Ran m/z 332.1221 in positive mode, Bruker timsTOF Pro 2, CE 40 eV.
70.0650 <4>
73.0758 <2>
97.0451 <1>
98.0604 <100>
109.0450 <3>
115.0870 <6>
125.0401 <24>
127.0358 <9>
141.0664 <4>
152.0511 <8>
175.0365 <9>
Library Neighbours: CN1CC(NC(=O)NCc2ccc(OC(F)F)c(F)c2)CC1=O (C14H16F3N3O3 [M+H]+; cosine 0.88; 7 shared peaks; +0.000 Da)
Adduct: [M+H]+
Formula: C14H16F3N3O3
Precursor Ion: C14H17F3N3O3+
Smiles: CN1CC(NC(=O)NCc2cc(F)ccc2OC(F)F)CC1=O
Name: 1-{[2-(difluoromethoxy)-5-fluorophenyl]methyl}-3-[(3S)-1-methyl-5-oxopyrrolidin-3-yl]urea
